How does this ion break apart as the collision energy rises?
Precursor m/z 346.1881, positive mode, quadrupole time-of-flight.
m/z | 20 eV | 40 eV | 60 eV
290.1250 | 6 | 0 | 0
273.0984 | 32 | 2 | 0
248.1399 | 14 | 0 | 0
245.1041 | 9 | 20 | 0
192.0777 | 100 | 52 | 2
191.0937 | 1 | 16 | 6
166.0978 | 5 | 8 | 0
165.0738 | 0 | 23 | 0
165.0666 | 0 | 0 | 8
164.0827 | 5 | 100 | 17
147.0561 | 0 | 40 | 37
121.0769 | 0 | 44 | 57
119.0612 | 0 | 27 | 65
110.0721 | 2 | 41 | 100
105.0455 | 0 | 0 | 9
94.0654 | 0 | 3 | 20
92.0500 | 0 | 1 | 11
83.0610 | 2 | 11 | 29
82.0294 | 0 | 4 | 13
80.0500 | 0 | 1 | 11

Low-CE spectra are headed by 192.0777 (C9H10N3O2+); high-CE spectra are headed by 110.0721 (C5H8N3+).
Which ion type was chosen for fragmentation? [M+H]+. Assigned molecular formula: C17H23N5O3. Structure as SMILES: C1(c2cnn(C)c2)C(C(=O)NCc2ccno2)CC(=O)N1C(C)(C)C.
